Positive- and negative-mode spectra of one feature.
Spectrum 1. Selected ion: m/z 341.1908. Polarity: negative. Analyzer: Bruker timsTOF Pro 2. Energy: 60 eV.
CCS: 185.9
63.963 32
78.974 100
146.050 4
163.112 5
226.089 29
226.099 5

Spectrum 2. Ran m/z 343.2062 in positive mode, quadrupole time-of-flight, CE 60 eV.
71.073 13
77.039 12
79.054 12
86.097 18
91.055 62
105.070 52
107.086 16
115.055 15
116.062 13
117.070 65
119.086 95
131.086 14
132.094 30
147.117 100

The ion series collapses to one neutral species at 342.1981 from 341.1908 as [M-H]-, 342.1989 from 343.2062 as [M+H]+.
{"formula": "C17H30N2O3S", "fragments": "from the [M+H]+ precursor, 147.117 C11H15+, 132.094 C10H12+, 131.086 C10H11+, 86.097 C5H12N+, 71.073 C4H9N+", "smiles": "C(C)(O)(CNS(=O)(=O)c1c(C)c(C)c(C)c(C)c1C)CN(C)C", "name": "1-(dimethylamino)-2-[(2,3,4,5,6-pentamethylbenzenesulfonamido)methyl]propan-2-ol"}
